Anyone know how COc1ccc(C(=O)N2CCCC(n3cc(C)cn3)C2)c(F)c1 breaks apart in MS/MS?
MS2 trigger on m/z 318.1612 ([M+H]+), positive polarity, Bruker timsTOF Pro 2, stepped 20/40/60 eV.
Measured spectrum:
[77.0389:38]
[95.0297:84]
[97.0454:22]
[110.0169:97]
[153.0355:1000]
[236.1085:107]
[318.1620:228]
